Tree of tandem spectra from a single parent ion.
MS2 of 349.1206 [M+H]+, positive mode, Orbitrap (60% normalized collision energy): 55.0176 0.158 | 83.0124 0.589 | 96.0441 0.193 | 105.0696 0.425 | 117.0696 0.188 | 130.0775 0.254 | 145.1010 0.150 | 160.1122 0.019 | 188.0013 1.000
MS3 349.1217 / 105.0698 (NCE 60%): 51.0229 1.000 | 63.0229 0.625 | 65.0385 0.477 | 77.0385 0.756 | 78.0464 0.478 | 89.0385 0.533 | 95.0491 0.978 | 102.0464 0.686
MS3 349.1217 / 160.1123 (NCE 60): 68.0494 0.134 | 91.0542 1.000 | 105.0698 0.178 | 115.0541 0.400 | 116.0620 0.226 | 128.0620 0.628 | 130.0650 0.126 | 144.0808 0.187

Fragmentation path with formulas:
C17H21N2O4S+, minus C9H12N2O4S gives C8H9+
C17H21N2O4S+, minus C6H7NO4S gives C11H14N+
What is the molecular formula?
C17H20N2O4S
Output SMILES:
CNS(=O)(=O)c1cc(C(=O)N2CCC(c3ccccc3C)C2)co1
